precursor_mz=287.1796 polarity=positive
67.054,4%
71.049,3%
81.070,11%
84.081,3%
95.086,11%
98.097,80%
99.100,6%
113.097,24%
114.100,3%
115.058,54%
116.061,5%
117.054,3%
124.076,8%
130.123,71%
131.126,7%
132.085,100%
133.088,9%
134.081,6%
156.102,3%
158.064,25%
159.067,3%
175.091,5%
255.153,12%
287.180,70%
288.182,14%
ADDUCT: [M+H]+
NEUTRAL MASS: 286.1715
CANDIDATE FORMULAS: C14H23F5 (+1.2 ppm), C14H26N2O2S (+2.9 ppm), C16H24F2O2 (-7.4 ppm), C9H24F2N6S (-9.8 ppm); 13 CHNOPSFCl formulas within 10 ppm
FORMULA: C14H26N2O2S
GROUPS: methoxy; urea; thioether
SMILES: COCCC1(CNC(=O)NC2CCCC2SC)CC1
INSTRUMENT: Bruker timsTOF Pro 2
COLLISION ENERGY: 20 eV
CCS: 167.5
